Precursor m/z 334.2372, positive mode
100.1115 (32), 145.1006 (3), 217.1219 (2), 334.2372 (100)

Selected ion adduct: [M+H]+. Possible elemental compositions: C18H33F2NS (-0.8 ppm), C20H31NO3 (-1.4 ppm), C14H32N5O2P (+1.7 ppm), C13H28FN7O2 (+3.2 ppm), C13H31N7OS (-3.5 ppm); 7 CHNOPSFCl formulas within 5 ppm. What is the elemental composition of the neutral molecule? C20H31NO3. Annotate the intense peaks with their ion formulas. 100.1115 C6H14N+. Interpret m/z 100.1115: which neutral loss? C14H18O3. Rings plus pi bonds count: 6. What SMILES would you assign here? C1CCC(C(=O)OCCOCCN(CC)CC)(c2ccccc2)C1. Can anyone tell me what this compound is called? carbetapentane. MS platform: Orbitrap ID-X. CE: NCE 20.
